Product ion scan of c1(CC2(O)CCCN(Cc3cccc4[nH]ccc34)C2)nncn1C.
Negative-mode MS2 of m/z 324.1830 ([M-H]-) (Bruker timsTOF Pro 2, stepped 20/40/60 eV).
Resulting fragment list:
big peaks: 227.1191 [C14H15N2O-] 324.1833 [C18H22N5O-]
mid-size peaks: 81.0343 [C5H5O-] 96.0572 [C4H6N3-] 129.0584 [C9H7N-] 130.0661 [C9H8N-]
